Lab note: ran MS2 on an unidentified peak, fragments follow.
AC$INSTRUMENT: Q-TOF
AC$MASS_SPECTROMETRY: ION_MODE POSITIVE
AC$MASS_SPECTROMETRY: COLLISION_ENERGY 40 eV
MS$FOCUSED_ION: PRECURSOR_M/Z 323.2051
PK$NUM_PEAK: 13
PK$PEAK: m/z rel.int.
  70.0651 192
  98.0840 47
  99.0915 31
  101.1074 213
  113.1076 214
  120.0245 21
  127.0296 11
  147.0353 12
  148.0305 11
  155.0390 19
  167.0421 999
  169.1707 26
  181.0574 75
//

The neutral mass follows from [M+H]+ as 323.2051 - 1.0073 = 322.1978 Da.
Taking C17H24F2N4 from the 19 candidates at 10 ppm (+2.9 ppm error, RDBE 7).
Given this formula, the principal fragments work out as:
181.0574 C9H7F2N2+, loss of C8H18N2
167.0421 C8H5F2N2+, loss of C9H20N2
113.1076 C6H13N2+, loss of C11H12F2N2
101.1074 C5H13N2+, loss of C12H12F2N2
99.0915 C5H11N2+, loss of C12H14F2N2
98.0840 C5H10N2+, loss of C12H15F2N2
70.0651 C4H8N+, loss of C13H17F2N3
The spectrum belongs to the C17H24F2N4 compound CC(C)C(CNc1c(F)cc(C#N)cc1F)N1CCN(C)CC1.
